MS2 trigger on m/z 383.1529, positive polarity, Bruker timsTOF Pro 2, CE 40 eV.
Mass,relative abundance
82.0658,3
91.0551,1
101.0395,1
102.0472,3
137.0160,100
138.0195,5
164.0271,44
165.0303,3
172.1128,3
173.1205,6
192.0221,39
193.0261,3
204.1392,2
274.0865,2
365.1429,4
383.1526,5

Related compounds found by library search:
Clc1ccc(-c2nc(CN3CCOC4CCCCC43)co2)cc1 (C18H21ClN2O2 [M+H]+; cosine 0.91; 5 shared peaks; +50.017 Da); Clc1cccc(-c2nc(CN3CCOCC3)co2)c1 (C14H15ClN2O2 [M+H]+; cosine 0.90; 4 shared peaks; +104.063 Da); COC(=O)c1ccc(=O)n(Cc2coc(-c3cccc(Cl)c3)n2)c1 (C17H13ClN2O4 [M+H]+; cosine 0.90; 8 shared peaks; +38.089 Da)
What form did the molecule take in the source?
[M+H]+
So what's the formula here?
C22H23ClN2O2
What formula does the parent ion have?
C22H24ClN2O2+
Functional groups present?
alcohol, tertiary amine, benzene ring, piperidine, aryl chloride
Putative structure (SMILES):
OCC1(c2ccccc2)CCCN(Cc2coc(-c3cccc(Cl)c3)n2)C1
